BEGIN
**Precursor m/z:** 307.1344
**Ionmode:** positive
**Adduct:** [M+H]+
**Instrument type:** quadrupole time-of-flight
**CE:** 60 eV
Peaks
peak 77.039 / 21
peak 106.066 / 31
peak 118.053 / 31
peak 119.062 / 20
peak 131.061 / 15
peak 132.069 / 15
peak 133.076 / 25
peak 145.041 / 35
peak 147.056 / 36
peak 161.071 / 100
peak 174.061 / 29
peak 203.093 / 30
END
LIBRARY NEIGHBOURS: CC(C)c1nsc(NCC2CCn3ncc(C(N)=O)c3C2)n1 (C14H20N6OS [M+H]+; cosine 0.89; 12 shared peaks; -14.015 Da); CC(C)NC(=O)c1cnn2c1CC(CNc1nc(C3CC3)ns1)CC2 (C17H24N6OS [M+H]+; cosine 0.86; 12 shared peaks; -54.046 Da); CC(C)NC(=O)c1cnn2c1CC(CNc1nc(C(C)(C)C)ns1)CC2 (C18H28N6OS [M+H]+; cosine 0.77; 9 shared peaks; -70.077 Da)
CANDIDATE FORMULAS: C17H19FO4 (+1.3 ppm), C13H24ClN2O2P (+2.4 ppm), C13H18N6OS (+2.8 ppm), C18H15FN4 (-3.1 ppm), C15H19ClN4O (+7.8 ppm); 40 CHNOPSFCl formulas within 10 ppm
FORMULA: C13H18N6OS
PRECURSOR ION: C13H19N6OS+
FRAGMENTS: 161.071 C9H9N2O+, 147.056 C8H7N2O+, 145.041 C8H5N2O+
SMILES: CCc1nsc(NCC2CCn3ncc(C(N)=O)c3C2)n1
NAME: 5-{[(3-ethyl-1,2,4-thiadiazol-5-yl)amino]methyl}-4H,5H,6H,7H-pyrazolo[1,5-a]pyridine-3-carboxamide
